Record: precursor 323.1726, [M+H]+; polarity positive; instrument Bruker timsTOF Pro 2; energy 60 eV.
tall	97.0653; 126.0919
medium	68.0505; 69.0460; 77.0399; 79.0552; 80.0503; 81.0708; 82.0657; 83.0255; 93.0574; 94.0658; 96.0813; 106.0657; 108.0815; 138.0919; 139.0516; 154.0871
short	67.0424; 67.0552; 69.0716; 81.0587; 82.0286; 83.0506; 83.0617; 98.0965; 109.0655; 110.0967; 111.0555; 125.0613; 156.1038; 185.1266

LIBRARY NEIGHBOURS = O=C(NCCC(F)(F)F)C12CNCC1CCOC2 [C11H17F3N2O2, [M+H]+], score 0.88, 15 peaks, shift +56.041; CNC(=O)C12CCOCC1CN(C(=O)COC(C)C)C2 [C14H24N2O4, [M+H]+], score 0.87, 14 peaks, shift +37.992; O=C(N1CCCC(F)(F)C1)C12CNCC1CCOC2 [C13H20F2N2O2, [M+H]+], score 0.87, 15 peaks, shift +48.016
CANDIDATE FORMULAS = C15H22N4O4 (+3.8 ppm), C20H22N2O2 (-8.7 ppm), C11H24FN6O2P (-9.0 ppm), C15H25ClF2N2O (+9.2 ppm); 29 CHNOPSFCl formulas within 10 ppm
FORMULA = C15H22N4O4
FRAGMENTS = 126.0919 C7H12NO+; 108.0815 C7H10N+; 97.0653 C6H9O+; 82.0657 C5H8N+; 79.0552 C6H7+
NAME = (3aR,7aR)-N-methyl-2-[3-(3-methyl-1,2,4-oxadiazol-5-yl)propanoyl]-octahydropyrano[3,4-c]pyrrole-7a-carboxamide
SMILES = CNC(=O)C12CCOCC1CN(C(=O)CCc1nc(C)no1)C2
